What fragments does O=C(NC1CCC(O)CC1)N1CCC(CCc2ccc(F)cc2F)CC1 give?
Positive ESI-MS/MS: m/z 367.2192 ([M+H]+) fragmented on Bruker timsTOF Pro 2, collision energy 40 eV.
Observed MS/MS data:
strong (>30%): 127.036 226.141
medium (5-30%): 153.052 252.120 269.147
weak (<5%): 81.071 141.052 167.068 181.083
Collision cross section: 198.1
